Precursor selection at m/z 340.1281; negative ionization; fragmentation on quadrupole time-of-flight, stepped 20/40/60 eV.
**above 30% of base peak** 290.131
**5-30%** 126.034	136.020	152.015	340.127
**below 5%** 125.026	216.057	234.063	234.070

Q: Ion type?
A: [M-H]-
Q: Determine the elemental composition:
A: C16H18F3N3O2
Q: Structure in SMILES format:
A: CCC(C)n1nc(C(=O)Nc2ccc(F)cc2OC(F)F)cc1C
